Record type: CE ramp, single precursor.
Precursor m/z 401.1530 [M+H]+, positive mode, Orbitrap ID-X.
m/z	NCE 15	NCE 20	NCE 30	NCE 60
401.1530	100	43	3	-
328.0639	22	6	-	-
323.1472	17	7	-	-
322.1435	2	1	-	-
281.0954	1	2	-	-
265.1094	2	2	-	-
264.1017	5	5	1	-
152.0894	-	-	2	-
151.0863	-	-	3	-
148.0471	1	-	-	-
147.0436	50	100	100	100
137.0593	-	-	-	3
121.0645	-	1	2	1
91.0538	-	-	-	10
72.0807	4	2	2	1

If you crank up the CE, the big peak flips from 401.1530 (C21H25N2O4S+) to 147.0436 (C9H7O2+).
MolecularFormula:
C21H24N2O4S
Proposed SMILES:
CCN(CC)S(=O)(=O)c1ccc2c(c1)CCN2C(=O)c1ccc2c(c1)CCO2
